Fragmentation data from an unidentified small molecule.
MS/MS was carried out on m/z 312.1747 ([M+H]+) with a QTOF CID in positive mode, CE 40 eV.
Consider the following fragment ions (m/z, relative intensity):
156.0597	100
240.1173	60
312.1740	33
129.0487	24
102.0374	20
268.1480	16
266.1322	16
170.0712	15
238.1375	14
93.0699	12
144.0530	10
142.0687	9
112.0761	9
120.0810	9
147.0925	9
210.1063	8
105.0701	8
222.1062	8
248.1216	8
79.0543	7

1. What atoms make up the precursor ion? C15H26N3O2S+
2. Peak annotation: 268.1480 C13H22N3OS+; 266.1322 C13H20N3OS+; 240.1173 C11H18N3OS+; 238.1375 C12H20N3S+; 156.0597 C6H10N3S+; 129.0487 C5H9N2S+; 112.0761 C6H10NO+; 93.0699 C7H9+
3. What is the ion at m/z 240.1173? C11H18N3OS+
4. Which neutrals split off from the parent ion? C2H6O (ethanol) to 266.1322, C3H6O2 (C3H6O2 (methyl acetate or propionic acid)) to 238.1375
5. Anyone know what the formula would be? C15H25N3O2S
6. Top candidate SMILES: CCOC1CC(O)C12CCN(c1nc(C(C)C)ns1)CC2
7. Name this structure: 3-ethoxy-7-[3-(propan-2-yl)-1,2,4-thiadiazol-5-yl]-7-azaspiro[3.5]nonan-1-ol
